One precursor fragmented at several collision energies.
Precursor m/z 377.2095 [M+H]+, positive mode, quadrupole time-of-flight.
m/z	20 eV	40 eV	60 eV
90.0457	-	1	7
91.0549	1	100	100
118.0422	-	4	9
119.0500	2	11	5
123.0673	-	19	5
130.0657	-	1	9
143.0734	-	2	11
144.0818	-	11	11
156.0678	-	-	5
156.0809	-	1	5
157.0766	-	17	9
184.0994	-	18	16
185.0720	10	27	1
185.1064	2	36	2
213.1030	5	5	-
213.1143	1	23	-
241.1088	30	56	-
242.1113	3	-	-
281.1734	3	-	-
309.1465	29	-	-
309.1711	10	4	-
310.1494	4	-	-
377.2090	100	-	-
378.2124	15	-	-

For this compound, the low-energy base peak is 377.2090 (C21H25N6O+) and the high-energy base peak is 91.0549 (C7H7+).
FRAGMENTS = 309.1465 C16H17N6O+; 241.1088 C13H13N4O+; 213.1143 C12H13N4+; 185.0720 C11H9N2O+; 157.0766 C10H9N2+; 144.0818 C10H10N+; 143.0734 C10H9N+; 123.0673 C5H7N4+
FORMULA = C21H24N6O
SMILES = CC1CC(n2nnc3c2CN(C(=O)c2ccc(Cn4cccn4)cc2)CC3)C1
